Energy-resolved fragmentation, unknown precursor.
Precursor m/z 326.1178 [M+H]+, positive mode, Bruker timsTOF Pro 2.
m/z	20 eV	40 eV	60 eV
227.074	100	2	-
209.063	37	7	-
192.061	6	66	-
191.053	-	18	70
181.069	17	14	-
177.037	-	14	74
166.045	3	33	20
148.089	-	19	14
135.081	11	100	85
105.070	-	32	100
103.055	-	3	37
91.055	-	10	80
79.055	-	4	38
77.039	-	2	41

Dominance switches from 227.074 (C11H15O3S+) to 105.070 (C8H9+) across the collision energy range.
1. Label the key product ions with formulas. 227.074 C11H15O3S+; 209.063 C11H13O2S+; 181.069 C10H13OS+; 177.037 C10H9OS+; 105.070 C8H9+; 103.055 C8H7+; 91.055 C7H7+; 77.039 C6H5+
2. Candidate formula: C14H19N3O4S
3. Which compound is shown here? 4-methoxy-5-methyl-N-(5-methyl-1,3,4-oxadiazol-2-yl)-2-(propan-2-yl)benzene-1-sulfonamide
4. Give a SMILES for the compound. COc1cc(C(C)C)c(S(=O)(=O)Nc2nnc(C)o2)cc1C
